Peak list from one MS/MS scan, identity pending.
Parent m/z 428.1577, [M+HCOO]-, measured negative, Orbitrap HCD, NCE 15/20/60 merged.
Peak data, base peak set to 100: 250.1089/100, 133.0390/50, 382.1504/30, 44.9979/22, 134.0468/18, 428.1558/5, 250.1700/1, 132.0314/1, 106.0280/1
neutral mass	383.1594
precursor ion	C20H22N5O6-
fragments	382.1504 C19H20N5O4-; 134.0468 C5H4N5-; 133.0390 C5H3N5-
neutral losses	CH2O2 (formic acid from the adduct) to 382.1504
diagnostic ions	134.0468 = deprotonated adenine
formula	C19H21N5O4
rdbe	12
class	Nucleosides, nucleotides, and analogues > Purine nucleosides
groups	alcohol; benzene ring; imidazole; pyrimidine
smiles	OCC1OC(n2cnc3c(NC4CCc5ccccc54)ncnc32)C(O)C1O
